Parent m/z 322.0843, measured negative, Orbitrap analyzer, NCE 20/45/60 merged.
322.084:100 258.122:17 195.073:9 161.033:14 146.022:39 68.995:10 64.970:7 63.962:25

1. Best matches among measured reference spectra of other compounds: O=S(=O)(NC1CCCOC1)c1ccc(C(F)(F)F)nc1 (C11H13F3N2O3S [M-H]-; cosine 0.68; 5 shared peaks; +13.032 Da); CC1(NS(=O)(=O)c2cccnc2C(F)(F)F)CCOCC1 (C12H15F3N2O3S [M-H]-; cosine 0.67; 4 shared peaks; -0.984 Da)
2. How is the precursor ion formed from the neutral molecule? [M-H]-
3. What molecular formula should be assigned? C12H16F3N3O2S
4. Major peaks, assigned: 146.022 C6H3F3N-; 68.995 CF3-; 64.970 HO2S-; 63.962 O2S-
5. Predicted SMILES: C1CC(NS(=O)(=O)c2cccnc2C(F)(F)F)CCN1C
6. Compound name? N-(1-methylpiperidin-4-yl)-2-(trifluoromethyl)pyridine-3-sulfonamide
